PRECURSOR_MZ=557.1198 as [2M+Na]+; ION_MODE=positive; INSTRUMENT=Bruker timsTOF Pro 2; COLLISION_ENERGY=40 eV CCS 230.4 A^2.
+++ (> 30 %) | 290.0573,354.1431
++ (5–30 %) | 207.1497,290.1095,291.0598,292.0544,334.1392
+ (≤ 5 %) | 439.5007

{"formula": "C13H14ClNO3", "precursor_ion": "C26H28Cl2N2NaO6+"}
